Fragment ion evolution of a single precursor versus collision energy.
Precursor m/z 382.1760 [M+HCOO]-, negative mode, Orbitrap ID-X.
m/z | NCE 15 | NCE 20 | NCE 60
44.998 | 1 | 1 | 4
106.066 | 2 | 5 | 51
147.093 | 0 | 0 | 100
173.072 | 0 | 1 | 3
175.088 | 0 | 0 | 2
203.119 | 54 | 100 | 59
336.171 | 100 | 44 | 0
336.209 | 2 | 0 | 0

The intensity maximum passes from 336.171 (C20H22N3O2-) at low energy to 147.093 (C9H11N2-) at high energy.
{"formula": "C20H23N3O2", "smiles": "CCC(=O)N1CCCc2ccc(NC(=O)Nc3cccc(C)c3)cc21"}
